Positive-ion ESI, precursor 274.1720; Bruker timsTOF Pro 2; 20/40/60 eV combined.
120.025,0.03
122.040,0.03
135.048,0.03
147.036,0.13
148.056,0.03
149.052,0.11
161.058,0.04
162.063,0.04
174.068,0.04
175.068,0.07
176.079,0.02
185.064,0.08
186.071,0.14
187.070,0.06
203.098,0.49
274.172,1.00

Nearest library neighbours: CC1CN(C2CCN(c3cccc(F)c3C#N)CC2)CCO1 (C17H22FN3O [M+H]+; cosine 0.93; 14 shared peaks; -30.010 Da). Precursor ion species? [M+H]+. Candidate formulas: C13H21F2N3O (-2.0 ppm), C16H20FN3 (+2.2 ppm), C15H25ClFN (-4.5 ppm), C10H22F3N3O2 (-6.2 ppm); 7 CHNOPSFCl formulas within 10 ppm. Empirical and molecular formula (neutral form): C16H20FN3. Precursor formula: C16H21FN3+. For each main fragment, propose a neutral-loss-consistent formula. 203.098 C12H12FN2+; 186.071 C12H9FN+; 185.064 C12H8FN+; 149.052 C8H6FN2+; 147.036 C8H4FN2+. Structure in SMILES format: N1(C2CCN(c3ccc(F)cc3C#N)CC2)CCCC1.
